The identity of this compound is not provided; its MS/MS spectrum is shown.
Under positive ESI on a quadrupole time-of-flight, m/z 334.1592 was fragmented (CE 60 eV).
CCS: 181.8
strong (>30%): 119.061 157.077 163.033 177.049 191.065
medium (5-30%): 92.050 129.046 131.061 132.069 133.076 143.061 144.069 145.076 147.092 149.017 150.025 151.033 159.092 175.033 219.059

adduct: [M+H]+
formula: C17H23N3O2S
smiles: CCn1c(SCC(=O)NC2(C)CCCOC2)nc2ccccc21
